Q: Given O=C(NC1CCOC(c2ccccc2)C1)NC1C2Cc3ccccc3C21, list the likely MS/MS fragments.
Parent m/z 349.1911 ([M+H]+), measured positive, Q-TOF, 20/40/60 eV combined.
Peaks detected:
349.192, 24 <C22H25N2O2+> / 245.129, 21 <C14H17N2O2+> / 189.103, 10 <C11H13N2O+> / 161.096, 4 <C11H13O+> / 146.097, 36 <C10H12N+> / 143.086, 25 <C11H11+> / 129.070, 29 <C10H9+> / 128.062, 39 <C10H8+> / 127.055, 8 <C10H7+> / 117.070, 100 <C9H9+> / 115.054, 17 <C9H7+> / 91.054, 12 <C7H7+> / 74.060, 45 <C3H8NO+>
CCS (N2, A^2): 186.2
